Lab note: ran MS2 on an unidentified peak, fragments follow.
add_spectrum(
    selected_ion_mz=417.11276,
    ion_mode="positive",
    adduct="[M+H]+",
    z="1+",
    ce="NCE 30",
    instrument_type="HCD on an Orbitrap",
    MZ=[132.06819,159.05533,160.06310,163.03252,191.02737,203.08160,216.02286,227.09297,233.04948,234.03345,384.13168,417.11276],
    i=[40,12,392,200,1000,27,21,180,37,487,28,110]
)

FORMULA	C21H16N6O2S
SMILES	Cc1ccc(-c2cc3c(=O)[nH]nc(SCc4cc(=O)n5ccccc5n4)n3n2)cc1
